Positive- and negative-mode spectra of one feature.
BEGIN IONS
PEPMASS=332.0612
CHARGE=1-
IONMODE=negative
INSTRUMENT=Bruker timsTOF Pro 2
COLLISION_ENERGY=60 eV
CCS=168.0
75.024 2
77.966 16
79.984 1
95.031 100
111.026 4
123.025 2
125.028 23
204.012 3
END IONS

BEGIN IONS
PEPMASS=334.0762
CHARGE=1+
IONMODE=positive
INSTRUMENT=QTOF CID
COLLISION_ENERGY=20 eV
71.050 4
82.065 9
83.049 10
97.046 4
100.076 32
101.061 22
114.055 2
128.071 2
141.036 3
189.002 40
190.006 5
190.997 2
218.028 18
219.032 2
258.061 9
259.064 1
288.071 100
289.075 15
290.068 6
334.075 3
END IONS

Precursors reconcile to 333.0685 from 332.0612 as [M-H]-; 333.0689 from 334.0762 as [M+H]+.
1. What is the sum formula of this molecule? C13H16FNO6S
2. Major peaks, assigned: from the [M+H]+ precursor, 288.071 C12H15FNO4S+, 218.028 C8H9FNO3S+, 189.002 C7H6FO3S+, 101.061 C5H9O2+, 100.076 C5H10NO+
3. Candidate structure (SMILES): COc1ccc(F)cc1S(=O)(=O)NC(C(=O)O)C1CCOC1
